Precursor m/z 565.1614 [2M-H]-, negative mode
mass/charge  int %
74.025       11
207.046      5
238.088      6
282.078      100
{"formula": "C16H13NO4", "smiles": "O=C(O)CNC(=O)Cc1cc2c(ccc3ccccc32)o1", "instrument": "Bruker timsTOF Pro 2", "collision_energy": "20/40/60 eV combined", "ccs": "221.7"}
